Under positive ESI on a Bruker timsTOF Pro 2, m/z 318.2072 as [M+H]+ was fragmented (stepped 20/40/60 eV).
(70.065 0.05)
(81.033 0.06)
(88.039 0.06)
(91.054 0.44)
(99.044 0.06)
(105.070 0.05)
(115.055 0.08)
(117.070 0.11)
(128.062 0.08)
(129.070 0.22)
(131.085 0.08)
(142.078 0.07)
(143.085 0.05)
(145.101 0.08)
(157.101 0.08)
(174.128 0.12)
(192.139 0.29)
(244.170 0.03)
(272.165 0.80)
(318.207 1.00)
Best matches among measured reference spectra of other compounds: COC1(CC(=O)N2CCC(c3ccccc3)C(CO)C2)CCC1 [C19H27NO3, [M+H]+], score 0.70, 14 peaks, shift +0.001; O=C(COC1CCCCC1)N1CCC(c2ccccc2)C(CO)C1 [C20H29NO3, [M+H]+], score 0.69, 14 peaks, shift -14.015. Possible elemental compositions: C19H27NO3 (+2.6 ppm), C12H24FN7O2 (+7.5 ppm), C16H31NO3S (-8.0 ppm); 12 CHNOPSFCl formulas within 10 ppm. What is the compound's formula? C19H27NO3. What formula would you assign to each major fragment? 272.165 C17H22NO2+, 192.139 C12H18NO+, 91.054 C7H7+. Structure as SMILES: CCOC1CC(C(=O)N2CCC(c3ccccc3)C(CO)C2)C1.
